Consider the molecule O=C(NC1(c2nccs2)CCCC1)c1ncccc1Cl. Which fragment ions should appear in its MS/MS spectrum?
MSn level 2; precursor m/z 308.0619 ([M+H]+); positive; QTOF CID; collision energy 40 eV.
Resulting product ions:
ProductMz | intensity
---: | ---:
86.006 | 224
98.006 | 31
111.995 | 110
124.022 | 64
137.030 | 23
139.990 | 116
150.038 | 31
152.053 | 999
